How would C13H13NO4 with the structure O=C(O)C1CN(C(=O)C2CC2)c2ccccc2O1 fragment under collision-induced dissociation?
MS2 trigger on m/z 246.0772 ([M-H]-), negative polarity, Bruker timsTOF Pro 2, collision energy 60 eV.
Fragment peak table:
108.046 | 100 / 118.030 | 60 / 93.035 | 39 / 107.038 | 34 / 132.044 | 11 / 90.035 | 6 / 134.061 | 6 / 83.050 | 5 / 116.053 | 4 / 92.026 | 3
Collision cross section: 158.3
